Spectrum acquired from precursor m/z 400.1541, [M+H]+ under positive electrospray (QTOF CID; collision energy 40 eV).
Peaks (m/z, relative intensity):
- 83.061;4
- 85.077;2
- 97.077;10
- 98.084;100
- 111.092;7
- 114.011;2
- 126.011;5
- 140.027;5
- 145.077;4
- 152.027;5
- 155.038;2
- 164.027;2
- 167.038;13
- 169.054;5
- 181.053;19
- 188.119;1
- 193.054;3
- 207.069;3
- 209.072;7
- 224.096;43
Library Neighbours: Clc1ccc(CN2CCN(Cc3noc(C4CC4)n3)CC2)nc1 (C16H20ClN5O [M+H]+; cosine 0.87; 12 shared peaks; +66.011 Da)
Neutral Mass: 399.1462
Candidate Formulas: C16H31FNO3PS2 (+0.3 ppm), C20H22ClN5O2 (+1.6 ppm), C15H27FNO8P (+2.5 ppm), C14H22F4N5O2P (+5.3 ppm), C15H20ClF2N9 (-7.5 ppm); 119 CHNOPSFCl formulas within 10 ppm
Formula: C20H22ClN5O2
Smiles: n1cccc(Cl)c1CN1CCN(Cc2nc(-c3ccc(OC)cc3)no2)CC1
